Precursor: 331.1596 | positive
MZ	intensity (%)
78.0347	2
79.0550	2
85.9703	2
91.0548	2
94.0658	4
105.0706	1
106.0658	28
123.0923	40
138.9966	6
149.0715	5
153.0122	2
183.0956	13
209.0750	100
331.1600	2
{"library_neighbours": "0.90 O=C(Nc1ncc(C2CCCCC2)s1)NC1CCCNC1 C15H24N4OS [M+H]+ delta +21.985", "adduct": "[M+H]+", "formula": "C17H22N4OS", "fragments": "209.0750 C10H13N2OS+, 183.0956 C9H15N2S+, 149.0715 C8H9N2O+, 138.9966 C5H3N2OS+, 123.0923 C7H11N2+, 106.0658 C7H8N+, 94.0658 C6H8N+", "smiles": "O=C(NCCc1ccccn1)Nc1nc2c(s1)CCCCCC2", "instrument": "Bruker timsTOF Pro 2", "collision_energy": "20/40/60 eV combined", "ccs": "183.4"}
